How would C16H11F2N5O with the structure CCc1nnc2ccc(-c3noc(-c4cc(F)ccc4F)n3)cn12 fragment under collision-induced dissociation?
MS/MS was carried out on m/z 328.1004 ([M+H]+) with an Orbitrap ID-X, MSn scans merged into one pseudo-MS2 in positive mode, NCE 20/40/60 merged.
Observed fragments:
LARGE [30-100%]: [63.0229, 141.0147, 141.0257, 328.1004 [C16H12F2N5O+]]
MEDIUM [5-30%]: [117.0321 [C6H3N3+], 131.0303, 134.0349, 189.0772]
